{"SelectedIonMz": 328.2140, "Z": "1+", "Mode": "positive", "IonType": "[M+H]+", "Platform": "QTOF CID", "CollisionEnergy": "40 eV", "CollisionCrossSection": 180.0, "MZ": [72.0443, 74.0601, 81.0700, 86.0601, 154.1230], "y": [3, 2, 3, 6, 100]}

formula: C18H25N5O
smiles: Cc1cccc(C)c1-n1nnnc1CN1CCOC2CCCCC21
